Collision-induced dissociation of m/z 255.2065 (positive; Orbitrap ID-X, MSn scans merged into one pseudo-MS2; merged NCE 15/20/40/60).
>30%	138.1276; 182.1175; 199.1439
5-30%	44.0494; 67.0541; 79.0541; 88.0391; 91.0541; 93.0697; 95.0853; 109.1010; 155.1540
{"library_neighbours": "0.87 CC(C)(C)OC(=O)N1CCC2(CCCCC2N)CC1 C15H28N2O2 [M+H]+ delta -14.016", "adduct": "[M+H]+", "neutral_mass": "254.1994", "candidate_formulas": "C14H26N2O2 (-0.8 ppm)", "formula": "C14H26N2O2", "precursor_ion": "C14H27N2O2+", "fragments": "199.1439 C10H19N2O2+, 182.1175 C10H16NO2+, 138.1276 C9H16N+, 67.0541 C5H7+, 44.0494 C2H6N+", "groups": "primary amine, carbamate, piperidine", "smiles": "C1CN(C(=O)OC(C)(C)C)CCC12CCC(N)C2"}
